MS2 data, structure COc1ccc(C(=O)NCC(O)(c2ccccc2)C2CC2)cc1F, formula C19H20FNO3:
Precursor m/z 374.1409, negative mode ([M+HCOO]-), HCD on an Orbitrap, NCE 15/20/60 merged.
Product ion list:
high: 328.1349. mid: 44.9978; 95.0302; 111.0252; 123.0452; 125.0409; 166.0312; 250.0882. low: 41.9983; 110.0174; 124.0405; 126.0123; 138.0124; 182.0616.
